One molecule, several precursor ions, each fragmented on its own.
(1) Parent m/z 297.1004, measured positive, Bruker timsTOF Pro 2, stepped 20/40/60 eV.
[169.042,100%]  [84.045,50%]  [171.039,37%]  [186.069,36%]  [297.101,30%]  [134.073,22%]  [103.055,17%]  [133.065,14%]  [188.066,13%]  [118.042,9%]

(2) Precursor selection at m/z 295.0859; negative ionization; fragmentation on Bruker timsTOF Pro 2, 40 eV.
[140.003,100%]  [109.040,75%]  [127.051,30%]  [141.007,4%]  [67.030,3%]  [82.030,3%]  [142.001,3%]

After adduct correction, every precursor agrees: 296.0931 from 297.1004 as [M+H]+, 296.0932 from 295.0859 as [M-H]-.
1. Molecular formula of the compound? C14H17ClN2O3
2. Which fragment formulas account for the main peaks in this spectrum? from the [M+H]+ precursor, 186.069 C9H13ClNO+; 169.042 C9H10ClO+; 133.065 C9H9O+; 103.055 C8H7+; 84.045 C4H6NO+
3. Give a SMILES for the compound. COc1ccc(CCNC(=O)C2CCC(=O)N2)c(Cl)c1
